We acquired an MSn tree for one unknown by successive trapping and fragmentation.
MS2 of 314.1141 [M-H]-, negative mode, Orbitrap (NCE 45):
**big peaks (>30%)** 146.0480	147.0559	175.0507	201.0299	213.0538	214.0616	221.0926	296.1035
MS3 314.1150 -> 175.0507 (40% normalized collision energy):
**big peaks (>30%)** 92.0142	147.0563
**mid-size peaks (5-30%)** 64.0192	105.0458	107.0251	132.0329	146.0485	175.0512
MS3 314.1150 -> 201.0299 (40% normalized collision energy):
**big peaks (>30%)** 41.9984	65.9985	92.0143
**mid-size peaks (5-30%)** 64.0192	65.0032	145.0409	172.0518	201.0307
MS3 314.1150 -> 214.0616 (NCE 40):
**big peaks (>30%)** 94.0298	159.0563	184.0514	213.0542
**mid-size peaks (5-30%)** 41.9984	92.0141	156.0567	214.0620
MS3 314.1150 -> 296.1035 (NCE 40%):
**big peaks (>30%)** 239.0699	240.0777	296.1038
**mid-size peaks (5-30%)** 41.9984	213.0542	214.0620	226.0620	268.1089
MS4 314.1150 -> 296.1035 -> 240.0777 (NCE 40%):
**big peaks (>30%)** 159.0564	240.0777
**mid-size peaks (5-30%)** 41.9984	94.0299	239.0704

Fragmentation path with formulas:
C16H16N3O4- -(C7H9NO2)-> C9H7N2O2-
C16H16N3O4- -(C6H11NO)-> C10H5N2O3-
C16H16N3O4- -(C5H8O2)-> C11H8N3O2-
C16H16N3O4- -(H2O)-> C16H14N3O3- -(C3H4O)-> C13H10N3O2-
- Which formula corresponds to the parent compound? C16H17N3O4
- Assigned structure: C(=O)(c1c(C)nc(-c2ccco2)[nH]c1=O)N1CCC2CC2(O)C1
